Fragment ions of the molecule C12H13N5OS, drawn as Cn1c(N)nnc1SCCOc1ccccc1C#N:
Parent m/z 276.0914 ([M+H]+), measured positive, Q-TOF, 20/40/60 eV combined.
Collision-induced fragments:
ABUNDANT (above 30% of base peak): 130.032	131.039 [C3H7N4S+]	276.092 [C12H14N5OS+] | LESS ABUNDANT (5-30%): 91.055 [C7H7+]	97.051 [C3H5N4+]	102.035 [C7H4N+]	120.045 [C7H6NO+]	146.061 [C9H8NO+]
